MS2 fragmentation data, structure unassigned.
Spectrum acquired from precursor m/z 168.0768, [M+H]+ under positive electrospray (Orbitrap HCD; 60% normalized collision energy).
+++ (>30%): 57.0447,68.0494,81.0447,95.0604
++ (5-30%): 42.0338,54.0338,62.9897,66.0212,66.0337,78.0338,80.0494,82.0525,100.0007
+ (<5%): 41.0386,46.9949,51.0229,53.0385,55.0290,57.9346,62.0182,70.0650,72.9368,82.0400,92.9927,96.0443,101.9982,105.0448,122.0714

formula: C7H9N3O2
smiles: CNc1nc(C)cc(C(=O)O)n1
